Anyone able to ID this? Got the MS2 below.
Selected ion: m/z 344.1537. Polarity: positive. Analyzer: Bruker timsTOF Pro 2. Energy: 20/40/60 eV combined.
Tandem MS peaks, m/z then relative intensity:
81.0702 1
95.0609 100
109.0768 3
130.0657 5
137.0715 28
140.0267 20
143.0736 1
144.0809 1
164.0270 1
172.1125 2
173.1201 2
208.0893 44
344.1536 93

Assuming [M+H]+, what neutral mass results? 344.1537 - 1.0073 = 343.1464 Da.
47 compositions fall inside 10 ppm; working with C19H22ClN3O (+3.7 ppm; RDBE 10).
Fragment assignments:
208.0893 C12H15ClN+, loss of C7H8N2O
140.0267 C7H7ClN+, loss of C12H16N2O
137.0715 C7H9N2O+, loss of C12H14ClN
130.0657 C9H8N+, loss of C10H15ClN2O
95.0609 C5H7N2+, loss of C14H16ClNO
Pretty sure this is Cn1cc(CCC(=O)N2CC3(CCCC3)c3cccc(Cl)c32)cn1 - formula checks out as C19H22ClN3O.
